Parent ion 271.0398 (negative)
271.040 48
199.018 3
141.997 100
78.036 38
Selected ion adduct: [M-H]-
Determine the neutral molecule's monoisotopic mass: 272.0467
State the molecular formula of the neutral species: C10H12N2O5S
Please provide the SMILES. O=C(O)C1CC(O)CN1S(=O)(=O)c1cccnc1
MS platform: Bruker timsTOF Pro 2
Energy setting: stepped 20/40/60 eV
